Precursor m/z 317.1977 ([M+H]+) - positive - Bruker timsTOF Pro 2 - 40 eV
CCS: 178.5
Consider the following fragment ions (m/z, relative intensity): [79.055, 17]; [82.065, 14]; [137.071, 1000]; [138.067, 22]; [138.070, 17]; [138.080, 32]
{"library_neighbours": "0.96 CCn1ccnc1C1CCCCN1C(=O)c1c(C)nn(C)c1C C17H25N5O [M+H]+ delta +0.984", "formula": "C17H24N4O2", "fragments": "138.080 C7H10N2O+, 137.071 C7H9N2O+", "groups": "amide, methoxy, pyridine, pyrazole", "smiles": "COc1c(C)cnc(CN(C)C(=O)c2c(C)nn(C)c2C)c1C"}
